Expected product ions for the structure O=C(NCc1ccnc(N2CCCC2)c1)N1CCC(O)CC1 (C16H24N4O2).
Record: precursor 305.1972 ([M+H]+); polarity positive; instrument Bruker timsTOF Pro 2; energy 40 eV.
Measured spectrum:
204.1135=100%,
202.0970=8%,
162.0669=9%
Ion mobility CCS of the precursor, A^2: 179.9
